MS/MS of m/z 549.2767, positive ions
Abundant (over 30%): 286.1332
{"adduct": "[2M+Na]+", "formula": "C14H18FN3O", "instrument": "Bruker timsTOF Pro 2", "collision_energy": "20 eV", "ccs": "238.4"}
